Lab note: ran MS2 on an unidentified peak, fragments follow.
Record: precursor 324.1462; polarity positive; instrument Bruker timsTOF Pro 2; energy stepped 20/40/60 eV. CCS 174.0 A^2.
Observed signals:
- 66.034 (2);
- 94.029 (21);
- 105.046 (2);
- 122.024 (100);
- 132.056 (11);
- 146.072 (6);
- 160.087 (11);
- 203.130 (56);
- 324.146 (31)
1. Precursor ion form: [M+H]+
2. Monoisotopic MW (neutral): 323.1382
3. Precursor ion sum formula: C17H18N5O2+
4. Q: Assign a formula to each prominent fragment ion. 203.130 C11H15N4+; 160.087 C9H10N3+; 146.072 C8H8N3+; 132.056 C7H6N3+; 122.024 C6H4NO2+; 94.029 C5H4NO+
5. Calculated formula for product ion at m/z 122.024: C6H4NO2+
6. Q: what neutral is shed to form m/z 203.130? C6H3NO2
7. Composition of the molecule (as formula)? C17H17N5O2
8. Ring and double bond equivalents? 12
9. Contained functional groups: amide, phenol, aniline nitrogen, nitrile, pyridine
10. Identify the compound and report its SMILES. N#Cc1cccnc1N1CCCN(C(=O)c2ccc(O)nc2)CC1
